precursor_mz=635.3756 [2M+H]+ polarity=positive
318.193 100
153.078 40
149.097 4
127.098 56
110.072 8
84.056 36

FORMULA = C16H23N5O2
FRAGMENTS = 318.193 C16H24N5O2+, 153.078 C6H9N4O+, 149.097 C10H13O+, 127.098 C5H11N4+, 110.072 C5H8N3+, 84.056 C3H6N3+
SMILES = CCCOc1cccc(CNC(=O)NC(C)c2nncn2C)c1
INSTRUMENT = Bruker timsTOF Pro 2
COLLISION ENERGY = 20/40/60 eV combined
CCS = 243.7
